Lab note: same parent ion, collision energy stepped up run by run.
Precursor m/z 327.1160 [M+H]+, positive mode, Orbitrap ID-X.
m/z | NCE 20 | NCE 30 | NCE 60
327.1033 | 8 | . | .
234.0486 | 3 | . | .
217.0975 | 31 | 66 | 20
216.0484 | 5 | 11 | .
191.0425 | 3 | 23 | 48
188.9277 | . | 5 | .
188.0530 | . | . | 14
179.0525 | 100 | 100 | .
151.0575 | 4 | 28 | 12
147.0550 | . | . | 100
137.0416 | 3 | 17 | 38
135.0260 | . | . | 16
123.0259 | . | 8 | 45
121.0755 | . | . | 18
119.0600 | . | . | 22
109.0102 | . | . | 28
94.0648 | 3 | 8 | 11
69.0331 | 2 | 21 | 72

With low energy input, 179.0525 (C10H11OS+) is the prominent product ion; with high energy input, 147.0550 (C8H7N2O+) is.
1. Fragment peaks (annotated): 217.0975 C12H13N2O2+; 216.0484 C12H10NOS+; 188.0530 C11H10NS+; 179.0525 C10H11OS+; 151.0575 C9H11S+; 147.0550 C8H7N2O+; 137.0416 C8H9S+; 135.0260 C8H7S+
2. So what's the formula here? C18H18N2O2S
3. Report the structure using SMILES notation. O=C1CN(C(=O)CCCSc2ccccc2)c2ccccc2N1
